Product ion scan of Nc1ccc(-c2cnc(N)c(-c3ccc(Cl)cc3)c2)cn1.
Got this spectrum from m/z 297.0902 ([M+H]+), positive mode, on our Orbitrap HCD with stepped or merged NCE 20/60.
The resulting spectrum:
strong (>30%): 297.0906 [C16H14ClN4+] 244.0874 [C16H10N3+]
medium (5-30%): 245.0952 [C16H11N3+] 218.0843 280.0641 [C16H11ClN3+] 228.0687 [C16H8N2+] 263.0374 [C16H8ClN2+] 261.1138 [C16H13N4+] 253.0530
weak (<5%): 143.0731 219.0921 205.0763 217.0765 270.0797 227.0605 [C16H7N2+]
